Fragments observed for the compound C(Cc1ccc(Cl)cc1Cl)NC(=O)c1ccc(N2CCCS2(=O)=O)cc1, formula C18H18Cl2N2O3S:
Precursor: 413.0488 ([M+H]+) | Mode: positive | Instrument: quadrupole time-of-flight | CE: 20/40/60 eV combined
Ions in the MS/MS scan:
m/e	relative abundance [%]	ion
102.047	24.9	C8H6+
106.066	33.2	C7H8N+
132.045	46.3	C8H6NO+
137.016	37.9	C8H6Cl+
172.992	45.8	C8H7Cl2+
224.038	89.9	C10H10NO3S+
413.050	100.0	C18H19Cl2N2O3S+
